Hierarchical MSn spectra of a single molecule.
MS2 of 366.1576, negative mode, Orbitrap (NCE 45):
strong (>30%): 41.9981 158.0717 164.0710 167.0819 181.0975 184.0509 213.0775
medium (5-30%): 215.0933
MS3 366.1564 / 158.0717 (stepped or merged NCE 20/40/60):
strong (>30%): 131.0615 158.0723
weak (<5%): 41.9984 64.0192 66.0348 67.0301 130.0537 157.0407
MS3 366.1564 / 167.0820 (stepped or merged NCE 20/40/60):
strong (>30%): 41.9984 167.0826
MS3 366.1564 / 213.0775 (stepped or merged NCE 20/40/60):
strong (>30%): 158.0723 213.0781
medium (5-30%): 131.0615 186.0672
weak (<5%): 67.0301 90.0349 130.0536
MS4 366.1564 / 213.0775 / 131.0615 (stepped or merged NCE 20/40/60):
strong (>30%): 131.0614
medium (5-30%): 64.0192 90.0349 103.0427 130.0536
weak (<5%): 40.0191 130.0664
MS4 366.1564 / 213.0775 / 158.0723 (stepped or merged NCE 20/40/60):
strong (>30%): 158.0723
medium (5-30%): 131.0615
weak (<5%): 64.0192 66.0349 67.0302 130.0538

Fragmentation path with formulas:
C19H20N5O3-, minus C10H12N2O3 gives C9H8N3-
C19H20N5O3-, minus C11H9N3O gives C8H11N2O2-
C19H20N5O3-, minus C8H11NO2 gives C11H9N4O-, minus C3H2N2O gives C8H7N2-
C19H20N5O3-, minus C8H11NO2 gives C11H9N4O-, minus C2HNO gives C9H8N3-
adduct: [M-H]-
formula: C19H21N5O3
smiles: c1(NC(=O)CN2C(=O)NC3(CCCCC3)C2=O)cccc(-c2cn[nH]c2)c1
